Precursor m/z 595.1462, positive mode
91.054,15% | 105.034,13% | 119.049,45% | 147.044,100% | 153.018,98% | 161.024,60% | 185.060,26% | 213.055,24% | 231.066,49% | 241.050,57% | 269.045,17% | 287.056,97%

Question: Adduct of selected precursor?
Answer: [M+H]+
Question: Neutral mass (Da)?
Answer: 594.1373
Question: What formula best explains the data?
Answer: C30H26O13
Question: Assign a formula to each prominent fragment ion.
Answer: 287.056 C15H11O6+, 153.018 C7H5O4+, 147.044 C9H7O2+
Question: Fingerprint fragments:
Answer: 147.044 = coumaroyl acylium, 91.054 = benzyl/tropylium
Question: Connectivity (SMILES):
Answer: O=C(C=Cc1ccc(O)cc1)OCC1OC(Oc2ccc3c(=O)cc(-c4ccc(O)c(O)c4)oc3c2O)C(O)C(O)C1O
Question: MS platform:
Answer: Orbitrap ID-X
Question: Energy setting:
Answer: NCE 60%
